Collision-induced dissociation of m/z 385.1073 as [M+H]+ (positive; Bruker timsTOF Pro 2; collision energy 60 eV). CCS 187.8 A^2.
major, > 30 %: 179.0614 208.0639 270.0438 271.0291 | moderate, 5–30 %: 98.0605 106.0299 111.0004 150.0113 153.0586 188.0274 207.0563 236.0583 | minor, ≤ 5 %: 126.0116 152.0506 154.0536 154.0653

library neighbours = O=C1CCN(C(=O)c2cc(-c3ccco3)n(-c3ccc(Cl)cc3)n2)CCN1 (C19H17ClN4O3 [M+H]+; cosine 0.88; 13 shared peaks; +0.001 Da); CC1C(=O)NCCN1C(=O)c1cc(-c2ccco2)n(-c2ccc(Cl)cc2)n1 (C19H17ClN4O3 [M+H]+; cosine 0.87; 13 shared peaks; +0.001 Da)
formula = C19H17ClN4O3
fragments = 270.0438 C14H9ClN3O+, 111.0004 C6H4Cl+, 106.0299 C6H4NO+, 98.0605 C5H8NO+
smiles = O=C1CCN(C(=O)c2cc(-c3ccco3)n(-c3cccc(Cl)c3)n2)CCN1
name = 1-[1-(3-chlorophenyl)-5-(furan-2-yl)-1H-pyrazole-3-carbonyl]-1,4-diazepan-5-one
